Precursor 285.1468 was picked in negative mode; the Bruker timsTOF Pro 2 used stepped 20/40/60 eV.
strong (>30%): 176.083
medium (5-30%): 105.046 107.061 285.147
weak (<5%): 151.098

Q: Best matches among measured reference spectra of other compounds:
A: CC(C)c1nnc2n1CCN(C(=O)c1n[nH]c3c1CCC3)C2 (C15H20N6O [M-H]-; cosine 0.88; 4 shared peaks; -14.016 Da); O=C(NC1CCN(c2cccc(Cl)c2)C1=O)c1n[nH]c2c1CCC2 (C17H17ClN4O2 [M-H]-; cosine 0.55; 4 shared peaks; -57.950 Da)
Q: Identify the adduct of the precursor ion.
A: [M-H]-
Q: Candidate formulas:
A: C14H18N6O (-0.5 ppm), C11H19FN6O2 (-4.5 ppm), C13H22F4O2 (-5.3 ppm); 18 CHNOPSFCl formulas within 10 ppm
Q: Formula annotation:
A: C14H18N6O
Q: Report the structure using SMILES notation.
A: CCc1nnc2n1CCN(C(=O)c1n[nH]c3c1CCC3)C2
